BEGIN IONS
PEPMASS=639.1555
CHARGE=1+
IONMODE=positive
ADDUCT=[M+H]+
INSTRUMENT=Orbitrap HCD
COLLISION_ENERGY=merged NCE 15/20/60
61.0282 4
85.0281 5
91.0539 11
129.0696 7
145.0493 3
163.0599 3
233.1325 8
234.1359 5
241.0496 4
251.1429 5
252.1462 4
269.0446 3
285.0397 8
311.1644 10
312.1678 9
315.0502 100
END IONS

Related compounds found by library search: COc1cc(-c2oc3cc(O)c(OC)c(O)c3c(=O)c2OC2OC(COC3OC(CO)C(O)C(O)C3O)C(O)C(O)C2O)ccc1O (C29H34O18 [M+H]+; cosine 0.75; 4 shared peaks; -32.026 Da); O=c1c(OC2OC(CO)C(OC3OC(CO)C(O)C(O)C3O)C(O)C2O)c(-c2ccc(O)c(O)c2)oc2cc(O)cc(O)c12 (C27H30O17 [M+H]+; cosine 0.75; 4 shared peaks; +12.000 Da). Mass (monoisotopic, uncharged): 638.1483. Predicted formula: C28H30O17. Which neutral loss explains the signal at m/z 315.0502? C12H20O10. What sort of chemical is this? Flavonoids / Flavonoid glycosides. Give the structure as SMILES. c1c2c(c(O)c3c(=O)c(OC4OC(CO)C(O)C(O)C4OC4OC(CO)C(O)C(O)C4O)c(-c4ccc(O)cc4)oc13)OCO2.
